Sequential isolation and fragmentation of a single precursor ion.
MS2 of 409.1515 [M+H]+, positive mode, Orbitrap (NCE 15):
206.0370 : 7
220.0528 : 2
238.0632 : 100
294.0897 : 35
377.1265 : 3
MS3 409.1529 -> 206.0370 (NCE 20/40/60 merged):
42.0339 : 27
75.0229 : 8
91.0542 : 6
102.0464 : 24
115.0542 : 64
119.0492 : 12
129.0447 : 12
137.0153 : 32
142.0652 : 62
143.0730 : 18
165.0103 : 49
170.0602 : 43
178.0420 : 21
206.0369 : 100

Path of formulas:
C20H26ClN2O5+ -(C9H17NO4)-> C11H9ClNO+
{"formula": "C20H25ClN2O5", "name": "Levamlodipine", "smiles": "COC(=O)C1=C(C)NC(COCCN)=C(C(=O)OCC)C1c1ccccc1Cl"}
